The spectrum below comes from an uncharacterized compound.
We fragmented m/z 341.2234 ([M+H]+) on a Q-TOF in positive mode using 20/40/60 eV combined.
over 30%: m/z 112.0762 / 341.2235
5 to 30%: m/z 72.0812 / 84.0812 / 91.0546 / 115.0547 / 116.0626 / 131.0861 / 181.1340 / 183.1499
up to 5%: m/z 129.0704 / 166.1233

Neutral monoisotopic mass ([M+H]+): 341.2234 - 1.0073 = 340.2161 Da
Mass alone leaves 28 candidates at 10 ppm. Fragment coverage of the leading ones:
C18H29FN2O3 -0.3 ppm, 94%
C14H28N8S +1.1 ppm, 59%
C21H28N2O2 +3.1 ppm, 100%
C18H32N2O2S -6.8 ppm, 94%
C14H25FN8O +7.6 ppm, 100%
Rather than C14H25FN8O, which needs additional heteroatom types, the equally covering C21H28N2O2 is selected (+3.1 ppm, RDBE 9).
Assigned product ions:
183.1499 C10H19N2O+, loss of C11H10O
131.0861 C10H11+, loss of C11H18N2O2
116.0626 C9H8+, loss of C12H21N2O2
112.0762 C6H10NO+, loss of C15H19NO
91.0546 C7H7+, loss of C14H22N2O2; benzyl/tropylium
84.0812 C5H10N+, loss of C16H19NO2; tetrahydropyridinium (piperidine type)
72.0812 C4H10N+, loss of C17H19NO2
Annotation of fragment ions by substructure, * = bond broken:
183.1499 *N1CCC(C(=O)N2CCCC2)CC1
131.0861 *CC=Cc1ccc(C)cc1
116.0626 *C=Cc1ccc(C)cc1
91.0546 *c1ccc(C)cc1
Hence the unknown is Cc1ccc(C=CCC(=O)N2CCC(C(=O)N3CCCC3)CC2)cc1, corresponding to C21H28N2O2.
